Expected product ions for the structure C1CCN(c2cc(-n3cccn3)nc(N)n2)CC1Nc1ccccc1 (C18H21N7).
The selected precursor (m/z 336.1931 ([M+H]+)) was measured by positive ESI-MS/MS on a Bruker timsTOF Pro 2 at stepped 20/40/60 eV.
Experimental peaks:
(243.136 : 100) (336.194 : 44) (189.089 : 17) (175.099 : 11) (215.106 : 9) (133.077 : 8) (147.068 : 3) (198.079 : 3)
